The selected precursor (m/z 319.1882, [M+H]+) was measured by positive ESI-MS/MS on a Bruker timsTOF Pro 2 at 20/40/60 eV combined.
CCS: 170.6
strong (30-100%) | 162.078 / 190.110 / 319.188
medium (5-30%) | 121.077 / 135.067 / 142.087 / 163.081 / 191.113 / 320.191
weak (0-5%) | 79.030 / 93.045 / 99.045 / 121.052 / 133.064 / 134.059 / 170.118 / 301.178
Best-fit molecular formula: C15H22N6O2. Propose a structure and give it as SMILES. C1(C(=O)O)CCN(CCCNc2ccc3nc(C)nn3n2)CC1.
